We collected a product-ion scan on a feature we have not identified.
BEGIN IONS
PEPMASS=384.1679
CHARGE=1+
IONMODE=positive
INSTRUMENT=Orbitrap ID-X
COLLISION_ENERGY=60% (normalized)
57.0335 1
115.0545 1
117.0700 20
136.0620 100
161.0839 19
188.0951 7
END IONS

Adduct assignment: [M+H]+
Exact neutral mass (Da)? 383.1594
Deduce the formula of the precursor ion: C19H22N5O4+
What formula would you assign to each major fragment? 136.0620 C5H6N5+; 117.0700 C9H9+
Which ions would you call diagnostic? 136.0620 = protonated adenine
Based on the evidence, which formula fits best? C19H21N5O4
Classification: Purine nucleosides
Structure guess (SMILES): OCC1OC(n2cnc3c(NC4CCc5ccccc54)ncnc32)C(O)C1O
